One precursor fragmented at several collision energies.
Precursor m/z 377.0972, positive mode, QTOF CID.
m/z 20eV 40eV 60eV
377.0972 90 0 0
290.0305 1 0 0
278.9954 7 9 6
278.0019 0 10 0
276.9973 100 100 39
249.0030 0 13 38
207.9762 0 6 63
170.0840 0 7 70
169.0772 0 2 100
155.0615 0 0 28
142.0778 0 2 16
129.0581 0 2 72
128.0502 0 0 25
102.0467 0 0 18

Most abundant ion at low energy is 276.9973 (C12H10BrN2O+); at high energy it is 169.0772 (C11H9N2+).
Anyone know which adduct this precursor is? [M+H]+. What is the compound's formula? C17H21BrN4O. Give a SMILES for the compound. Cc1nn(-c2ccc(C(=O)N3CCC(CN)C3)cc2)c(C)c1Br.
